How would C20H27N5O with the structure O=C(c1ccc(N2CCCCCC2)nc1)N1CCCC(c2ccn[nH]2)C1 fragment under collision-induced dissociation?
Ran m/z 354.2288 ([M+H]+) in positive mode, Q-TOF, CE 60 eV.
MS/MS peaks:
LARGE [over 30%]: 203.1188 | MEDIUM [5 to 30%]: 121.0402, 98.0971 | SMALL [up to 5%]: 148.1125, 133.0402, 94.0657, 93.0452, 78.0345
